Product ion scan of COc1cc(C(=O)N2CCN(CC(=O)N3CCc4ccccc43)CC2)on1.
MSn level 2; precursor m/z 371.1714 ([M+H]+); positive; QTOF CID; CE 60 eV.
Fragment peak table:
<peaks>
| 68.037 | 4 | C3H4N2+,
| 70.030 | 27 | C3H4NO+,
| 82.066 | 4 | C5H8N+,
| 83.001 | 5 | C3HNO2+,
| 83.061 | 4 | C4H7N2+,
| 97.076 | 5 | C5H9N2+,
| 98.024 | 46 | C4H4NO2+,
| 98.084 | 15 | C5H10N2+,
| 110.060 | 4 | C6H8NO+,
| 123.056 | 3 | C6H7N2O+,
| 124.040 | 2 |,
| 124.064 | 4 | C6H8N2O+,
| 126.019 | 100 | C5H4NO3+,
| 138.056 | 2 | C7H8NO2+,
| 154.038 | 2 | C9H4N3+,
| 169.061 | 21 | C7H9N2O3+,
| 180.054 | 3 |,
| 195.077 | 33 | C9H11N2O3+,
| 224.104 | 5 | C10H14N3O3+
</peaks>
Ion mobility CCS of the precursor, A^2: 197.0
